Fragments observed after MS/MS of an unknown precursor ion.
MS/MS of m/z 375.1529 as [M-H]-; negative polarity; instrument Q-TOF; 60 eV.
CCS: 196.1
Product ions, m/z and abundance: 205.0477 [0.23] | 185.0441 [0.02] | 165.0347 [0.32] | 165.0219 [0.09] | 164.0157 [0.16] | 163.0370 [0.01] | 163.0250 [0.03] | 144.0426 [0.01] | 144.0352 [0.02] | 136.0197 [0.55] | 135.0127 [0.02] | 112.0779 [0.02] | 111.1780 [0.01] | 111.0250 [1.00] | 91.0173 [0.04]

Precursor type [M-H]-; M(neutral) = 375.1529 + 1.0073 = 376.1602 Da.
10 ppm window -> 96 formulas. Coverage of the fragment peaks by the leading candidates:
C20H22F2N2O3 +0.9 ppm, 99%
C15H20N8O4 -1.5 ppm, 99%
C14H23F2N6O2P +3.6 ppm, 100%
Fragment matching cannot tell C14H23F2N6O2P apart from C20H22F2N2O3; the correct formula is C20H22F2N2O3 (+0.9 ppm, RDBE 10).
Interpretation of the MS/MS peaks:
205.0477 C12H7F2O-, loss of C8H14N2O2
165.0347 C12H5O-, loss of C8H16F2N2O2
164.0157 C8H3FNO2-, loss of C12H18FNO
111.0250 C6H4FO-, loss of C14H17FN2O2
91.0173 C6H3O-, loss of C14H18F2N2O2
Annotation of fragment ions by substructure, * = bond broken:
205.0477 *c1ccc(Oc2ccccc2F)c(F)c1
164.0157 *Oc1ccc(CNC(*)=O)cc1F
111.0250 *Oc1ccccc1F
91.0173 *Oc1ccccc1*
Answer: C20H22F2N2O3, CCC1COCCN1C(=O)NCc1ccc(Oc2ccccc2F)c(F)c1
